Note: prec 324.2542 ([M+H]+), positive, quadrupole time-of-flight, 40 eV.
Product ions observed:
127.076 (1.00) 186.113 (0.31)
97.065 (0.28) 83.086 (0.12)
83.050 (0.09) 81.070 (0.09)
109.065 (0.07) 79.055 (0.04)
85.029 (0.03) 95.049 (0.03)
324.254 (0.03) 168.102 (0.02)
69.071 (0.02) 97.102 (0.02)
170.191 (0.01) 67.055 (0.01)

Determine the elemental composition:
C19H33NO3
Present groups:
amide
SMILES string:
CN(C(=O)C1OCC2COCCC21)C1CCC(C(C)(C)C)CC1
What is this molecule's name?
N-(4-tert-butylcyclohexyl)-N-methyl-hexahydro-1H-furo[3,4-c]pyran-1-carboxamide
